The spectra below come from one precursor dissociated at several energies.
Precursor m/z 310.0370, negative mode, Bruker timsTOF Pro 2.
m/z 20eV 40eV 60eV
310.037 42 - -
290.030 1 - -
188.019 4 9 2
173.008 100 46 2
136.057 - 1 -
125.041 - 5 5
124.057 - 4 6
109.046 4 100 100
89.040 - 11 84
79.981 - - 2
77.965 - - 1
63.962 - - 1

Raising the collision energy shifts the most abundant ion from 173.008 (C7H6FO2S-) to 109.046 (C7H6F-).
Give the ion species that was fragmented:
[M-H]-
What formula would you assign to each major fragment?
173.008 C7H6FO2S-; 109.046 C7H6F-; 89.040 C7H5-
Molecular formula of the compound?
C11H12F3NO4S
Identified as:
4,4-difluoro-2-(3-fluoro-4-methylbenzenesulfonamido)butanoic acid
Which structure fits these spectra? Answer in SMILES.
Cc1ccc(S(=O)(=O)NC(CC(F)F)C(=O)O)cc1F
